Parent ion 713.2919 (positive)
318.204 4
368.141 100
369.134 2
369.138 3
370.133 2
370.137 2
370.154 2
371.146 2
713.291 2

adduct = [2M+Na]+
formula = C18H23N3O2S
precursor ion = C36H46N6NaO4S2+
instrument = Bruker timsTOF Pro 2
collision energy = 20 eV
ccs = 268.9
